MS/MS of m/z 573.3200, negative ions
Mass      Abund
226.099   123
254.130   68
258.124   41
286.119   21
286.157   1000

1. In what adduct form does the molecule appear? [2M-H]-
2. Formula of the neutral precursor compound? C16H21N3O2
3. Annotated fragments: 286.157 C16H20N3O2-; 258.124 C14H16N3O2-; 254.130 C15H16N3O-; 226.099 C13H12N3O-
4. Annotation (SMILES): COCCC1(CNc2nc3ccccc3c(=O)[nH]2)CCC1
5. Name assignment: 2-({[1-(2-methoxyethyl)cyclobutyl]methyl}amino)-3,4-dihydroquinazolin-4-one
6. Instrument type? Bruker timsTOF Pro 2
7. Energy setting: 20/40/60 eV combined
8. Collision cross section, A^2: 246.1
